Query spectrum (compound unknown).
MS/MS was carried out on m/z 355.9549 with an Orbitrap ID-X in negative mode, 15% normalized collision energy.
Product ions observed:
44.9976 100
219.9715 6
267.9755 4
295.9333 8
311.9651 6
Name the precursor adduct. [M+HCOO]-
Monoisotopic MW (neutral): 310.9575
State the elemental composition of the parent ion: C14H8Cl2NO4S-
Which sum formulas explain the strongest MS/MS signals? 311.9651 C13H8Cl2NO2S-; 295.9333 C12H4Cl2NO2S-; 267.9755 C12H8Cl2NS-
Assignment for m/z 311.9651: C13H8Cl2NO2S-
Loss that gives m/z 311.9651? CO2
What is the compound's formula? C13H7Cl2NO2S
What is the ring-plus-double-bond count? 10
Structural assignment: c1(C#N)c(SC)cc(-c2ccc(Cl)c(Cl)c2)oc1=O
Record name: 2-Oxo-4-(methylthio)-6-(3,4-dichlorophenyl)-2H-pyran-3-carbonitrile
